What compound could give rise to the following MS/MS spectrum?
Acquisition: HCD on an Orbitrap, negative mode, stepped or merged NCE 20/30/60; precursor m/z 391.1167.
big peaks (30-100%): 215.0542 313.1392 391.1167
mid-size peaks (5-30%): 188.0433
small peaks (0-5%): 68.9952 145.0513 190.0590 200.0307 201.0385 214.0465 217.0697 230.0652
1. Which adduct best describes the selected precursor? [M-H]-
2. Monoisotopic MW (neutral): 392.1242
3. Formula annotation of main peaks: 313.1392 C13H16F3N6-
4. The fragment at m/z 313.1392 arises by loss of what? CH2O2S
5. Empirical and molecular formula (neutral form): C14H19F3N6O2S
6. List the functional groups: aniline nitrogen, sulfonamide, pyrrolidine, trifluoromethyl
7. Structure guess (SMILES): Cc1c(NCC2CCCN2S(C)(=O)=O)nn2c(C(F)(F)F)nnc2c1C
